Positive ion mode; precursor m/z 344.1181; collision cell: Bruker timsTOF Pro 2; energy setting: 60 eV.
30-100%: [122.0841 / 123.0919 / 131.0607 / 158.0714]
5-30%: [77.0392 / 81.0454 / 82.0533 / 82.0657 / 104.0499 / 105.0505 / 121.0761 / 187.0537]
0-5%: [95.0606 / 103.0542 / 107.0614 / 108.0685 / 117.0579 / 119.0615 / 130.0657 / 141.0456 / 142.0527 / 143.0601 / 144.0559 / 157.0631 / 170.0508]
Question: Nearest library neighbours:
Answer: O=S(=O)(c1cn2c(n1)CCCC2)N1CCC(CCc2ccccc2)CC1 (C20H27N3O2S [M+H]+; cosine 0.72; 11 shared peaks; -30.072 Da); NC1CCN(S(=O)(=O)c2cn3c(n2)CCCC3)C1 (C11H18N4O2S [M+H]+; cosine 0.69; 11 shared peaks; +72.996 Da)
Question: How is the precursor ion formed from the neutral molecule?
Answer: [M+H]+
Question: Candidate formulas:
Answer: C16H17N5O2S (+1.5 ppm), C8H16ClF2N9O2 (+7.2 ppm), C16H14FN5O3 (+8.0 ppm), C9H22N5O5PS (+8.4 ppm); 71 CHNOPSFCl formulas within 10 ppm
Question: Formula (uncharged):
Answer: C16H17N5O2S
Question: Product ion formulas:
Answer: 158.0714 C9H8N3+, 123.0919 C7H11N2+, 122.0841 C7H10N2+
Question: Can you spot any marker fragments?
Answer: 77.0392 = phenyl
Question: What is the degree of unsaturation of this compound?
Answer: 11
Question: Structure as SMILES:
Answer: c1cc(NS(=O)(=O)c2cnc3n2CCCC3)ccc1-c1cn[nH]c1
